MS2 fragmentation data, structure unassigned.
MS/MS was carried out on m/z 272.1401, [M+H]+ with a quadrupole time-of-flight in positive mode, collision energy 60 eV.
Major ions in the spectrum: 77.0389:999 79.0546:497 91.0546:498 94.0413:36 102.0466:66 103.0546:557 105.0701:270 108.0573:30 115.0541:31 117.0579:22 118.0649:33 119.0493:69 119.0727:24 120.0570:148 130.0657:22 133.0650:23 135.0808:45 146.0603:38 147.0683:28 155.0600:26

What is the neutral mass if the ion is [M+H]+? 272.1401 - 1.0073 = 271.1328 Da.
Taking C15H17N3O2 from the 18 candidates at 10 ppm (+2.8 ppm error, RDBE 9).
Formulas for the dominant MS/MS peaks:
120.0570 C6H6N3+, loss of C9H12O2
119.0493 C8H7O+, loss of C7H11N3O
105.0701 C8H9+, loss of C7H9N3O2
103.0546 C8H7+, loss of C7H11N3O2
91.0546 C7H7+, loss of C8H11N3O2; benzyl/tropylium
79.0546 C6H7+, loss of C9H11N3O2
77.0389 C6H5+, loss of C9H13N3O2; phenyl
It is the C15H17N3O2 compound drawn as CCc1nc(C#N)c(NCCc2ccc(OC)cc2)o1.
